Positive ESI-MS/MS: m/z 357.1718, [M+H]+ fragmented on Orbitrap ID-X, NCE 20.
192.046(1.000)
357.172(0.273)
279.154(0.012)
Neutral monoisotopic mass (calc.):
356.1649
Which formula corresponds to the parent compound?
C19H21FN4O2
Which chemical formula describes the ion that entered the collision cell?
C19H22FN4O2+
Major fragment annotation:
192.046 C10H7FNO2+
Resolved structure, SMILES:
N1C(=O)CCc2cc(C(=O)N3CCCC(c4ccnn4C)C3)c(F)cc21
